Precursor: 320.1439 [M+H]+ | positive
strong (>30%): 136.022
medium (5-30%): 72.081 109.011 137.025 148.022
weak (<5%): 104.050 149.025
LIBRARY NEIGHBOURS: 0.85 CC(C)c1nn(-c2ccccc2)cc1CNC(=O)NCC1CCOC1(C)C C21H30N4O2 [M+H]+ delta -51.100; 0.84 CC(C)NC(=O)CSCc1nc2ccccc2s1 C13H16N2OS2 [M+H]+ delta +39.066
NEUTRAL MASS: 319.1354
CANDIDATE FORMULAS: C10H20F3N3O5 (+3.5 ppm), C16H21N3O2S (+3.7 ppm), C9H18FN9OS (+8.5 ppm), C21H21NS (-8.9 ppm), C8H20ClF2N7O2 (+9.8 ppm); 43 CHNOPSFCl formulas within 10 ppm
FORMULA: C16H21N3O2S
FRAGMENTS: 148.022 C8H6NS+; 136.022 C7H6NS+; 72.081 C4H10N+
DIAGNOSTIC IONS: 72.081 = valine immonium
GROUPS: amide; benzene ring; thiazole
SMILES: CC(=O)NC(C(=O)N(C)Cc1nc2ccccc2s1)C(C)C
INSTRUMENT: Bruker timsTOF Pro 2
COLLISION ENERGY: 60 eV
CCS: 171.0
